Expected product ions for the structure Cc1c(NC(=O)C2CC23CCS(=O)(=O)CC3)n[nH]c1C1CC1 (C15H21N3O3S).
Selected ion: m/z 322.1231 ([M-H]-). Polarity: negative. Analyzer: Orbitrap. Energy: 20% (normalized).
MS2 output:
322.1229 100
258.1608 17
256.1450 7
162.0667 2
64.9696 4
